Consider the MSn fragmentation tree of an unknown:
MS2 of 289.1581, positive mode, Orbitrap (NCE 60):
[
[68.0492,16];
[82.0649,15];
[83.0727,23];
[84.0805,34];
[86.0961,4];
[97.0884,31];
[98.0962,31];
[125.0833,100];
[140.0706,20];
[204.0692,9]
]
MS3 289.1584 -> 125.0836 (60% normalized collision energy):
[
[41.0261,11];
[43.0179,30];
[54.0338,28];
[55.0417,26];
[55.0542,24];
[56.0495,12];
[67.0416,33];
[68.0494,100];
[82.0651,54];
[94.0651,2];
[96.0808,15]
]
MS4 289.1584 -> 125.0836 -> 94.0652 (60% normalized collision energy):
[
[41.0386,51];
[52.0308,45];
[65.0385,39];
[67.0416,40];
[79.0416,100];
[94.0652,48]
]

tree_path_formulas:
C13H25N2O3S+ -(C6H14NO2S)-> C7H11NO+ -(CH3O)-> C6H8N+
{"adduct": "[M+H]+", "formula": "C13H24N2O3S", "smiles": "CS(=O)(=O)CC(=O)N1CCCC1CN1CCCCC1"}
